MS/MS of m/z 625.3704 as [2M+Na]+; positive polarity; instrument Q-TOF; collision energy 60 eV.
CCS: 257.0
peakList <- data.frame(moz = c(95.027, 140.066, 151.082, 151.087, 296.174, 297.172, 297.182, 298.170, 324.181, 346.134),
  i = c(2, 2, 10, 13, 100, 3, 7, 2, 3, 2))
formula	C16H23N5O
name	2-(5-tert-butyl-1H-1,2,3,4-tetrazol-1-yl)-N-(2,4,6-trimethylphenyl)acetamide
smiles	Cc1cc(C)c(NC(=O)Cn2nnnc2C(C)(C)C)c(C)c1
